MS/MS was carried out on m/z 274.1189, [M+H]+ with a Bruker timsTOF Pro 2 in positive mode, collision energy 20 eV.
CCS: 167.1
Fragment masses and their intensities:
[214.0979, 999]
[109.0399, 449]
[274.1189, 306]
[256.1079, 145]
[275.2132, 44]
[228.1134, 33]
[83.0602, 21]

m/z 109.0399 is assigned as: C5H5N2O+
In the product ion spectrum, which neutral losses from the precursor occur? H2O (water) to 256.1079, CH2O2 (formic acid (or H2O + CO)) to 228.1134, C2H4O2 (acetic acid) to 214.0979
Top-ranked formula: C14H15N3O3
Structure, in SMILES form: Cn1cc(C(=O)Nc2ccc(CCC(=O)O)cc2)cn1
